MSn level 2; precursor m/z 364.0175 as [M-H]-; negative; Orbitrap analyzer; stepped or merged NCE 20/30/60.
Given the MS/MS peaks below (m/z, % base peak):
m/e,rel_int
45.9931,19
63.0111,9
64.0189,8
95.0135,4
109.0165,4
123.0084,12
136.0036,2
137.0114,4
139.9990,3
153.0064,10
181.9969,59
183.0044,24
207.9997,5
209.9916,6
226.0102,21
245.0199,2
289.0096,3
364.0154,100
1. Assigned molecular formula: C12H7N5O9
2. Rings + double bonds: 12
3. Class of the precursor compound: Benzenoids > Phenols > Nitrophenols
4. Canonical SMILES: O=C(NN=Cc1ccc([N+](=O)[O-])o1)c1cc([N+](=O)[O-])cc([N+](=O)[O-])c1O
5. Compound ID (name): Nifursol
